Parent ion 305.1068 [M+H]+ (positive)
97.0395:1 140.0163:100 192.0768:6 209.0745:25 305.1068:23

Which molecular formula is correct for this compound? C14H16N4O2S
MS2 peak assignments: 209.0745 C10H13N2OS+, 192.0768 C9H10N3O2+, 140.0163 C6H6NOS+
Any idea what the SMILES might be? Cc1nc(C)c(C(=O)N2CCC(Oc3cnccn3)C2)s1
MS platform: Orbitrap ID-X
Collision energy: 20% (normalized)
